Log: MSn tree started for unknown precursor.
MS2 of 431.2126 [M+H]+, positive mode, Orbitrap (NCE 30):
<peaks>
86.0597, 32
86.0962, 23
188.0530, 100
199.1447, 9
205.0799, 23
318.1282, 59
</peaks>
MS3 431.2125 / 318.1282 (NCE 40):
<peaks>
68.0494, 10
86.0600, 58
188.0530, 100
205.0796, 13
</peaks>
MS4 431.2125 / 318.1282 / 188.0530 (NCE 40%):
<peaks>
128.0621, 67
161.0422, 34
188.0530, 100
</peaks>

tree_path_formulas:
C22H31N4O3S+, minus C6H11NO gives C16H20N3O2S+, minus C5H10N2O2 gives C11H10NS+
Neutral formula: C22H30N4O3S. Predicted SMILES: Cc1ncsc1-c1ccc(CNC(=O)C2CC(O)CN2C(=O)C(N)C(C)(C)C)cc1.
